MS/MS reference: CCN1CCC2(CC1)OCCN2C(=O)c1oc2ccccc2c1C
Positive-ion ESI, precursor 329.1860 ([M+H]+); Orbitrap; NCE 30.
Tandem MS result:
58.0647:11[C3H8N+] 159.0437:8[C10H7O2+] 202.0862:100[C12H12NO2+] 329.1865:5[C19H25N2O3+]
